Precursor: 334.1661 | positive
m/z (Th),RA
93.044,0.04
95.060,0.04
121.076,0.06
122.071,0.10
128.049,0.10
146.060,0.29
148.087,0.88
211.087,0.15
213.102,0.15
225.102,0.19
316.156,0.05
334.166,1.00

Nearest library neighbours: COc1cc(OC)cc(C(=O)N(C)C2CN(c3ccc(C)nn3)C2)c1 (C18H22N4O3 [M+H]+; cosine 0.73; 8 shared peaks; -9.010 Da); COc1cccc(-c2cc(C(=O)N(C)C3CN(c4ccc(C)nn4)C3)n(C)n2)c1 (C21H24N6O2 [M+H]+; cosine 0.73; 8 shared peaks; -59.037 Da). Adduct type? [M+H]+. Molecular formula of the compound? C19H19N5O. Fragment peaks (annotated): 225.102 C14H13N2O+; 213.102 C13H13N2O+; 211.087 C13H11N2O+; 148.087 C8H10N3+; 128.049 C9H6N+. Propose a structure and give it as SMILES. Cc1ccc(N2CC(N(C)C(=O)c3nccc4ccccc34)C2)nn1. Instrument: Orbitrap ID-X. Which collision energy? stepped or merged NCE 20/30/60.
